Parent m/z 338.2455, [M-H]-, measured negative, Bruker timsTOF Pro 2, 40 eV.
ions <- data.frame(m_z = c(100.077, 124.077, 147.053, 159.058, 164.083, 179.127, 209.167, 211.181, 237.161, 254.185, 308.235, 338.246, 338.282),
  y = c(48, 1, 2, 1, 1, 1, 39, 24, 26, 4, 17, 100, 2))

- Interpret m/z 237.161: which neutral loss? C5H11NO
- what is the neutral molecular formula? C18H33N3O3
- Equivalents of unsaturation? 4
- Identify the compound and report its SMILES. CC(C)(C)C(=O)NCC1CCCN(CC(=O)NC2CCOCC2)C1
- What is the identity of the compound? 2,2-dimethyl-N-[(1-{[(oxan-4-yl)carbamoyl]methyl}piperidin-3-yl)methyl]propanamide
